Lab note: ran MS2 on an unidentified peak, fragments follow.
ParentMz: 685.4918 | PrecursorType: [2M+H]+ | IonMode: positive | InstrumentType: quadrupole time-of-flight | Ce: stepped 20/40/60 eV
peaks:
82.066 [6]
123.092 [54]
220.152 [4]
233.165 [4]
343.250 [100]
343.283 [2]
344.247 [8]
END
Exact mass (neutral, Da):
342.2420
Write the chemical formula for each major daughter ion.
343.250 C20H31N4O+; 233.165 C14H21N2O+; 123.092 C7H11N2+; 82.066 C5H8N+
Which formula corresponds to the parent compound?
C20H30N4O
What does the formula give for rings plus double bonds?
8
Inferred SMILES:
CCc1nn(C)cc1CNCC1OCCN(CC)C1c1ccccc1
